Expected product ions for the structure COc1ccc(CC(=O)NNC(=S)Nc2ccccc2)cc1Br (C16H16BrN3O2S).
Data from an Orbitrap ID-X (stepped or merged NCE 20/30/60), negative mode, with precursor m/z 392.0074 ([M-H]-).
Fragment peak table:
57.9752 : 4 (CNS-); 78.9183 : 58 (Br-); 117.0453 : 100; 158.0353 : 2; 166.0440 : 10 (C7H8N3S-); 177.0663 : 4 (C9H9N2O2-); 256.9930 : 37 (C9H10BrN2O2-); 298.9502 : 2 (C10H8BrN2O2S-); 358.0202 : 50; 392.0088 : 7 (C16H15BrN3O2S-)
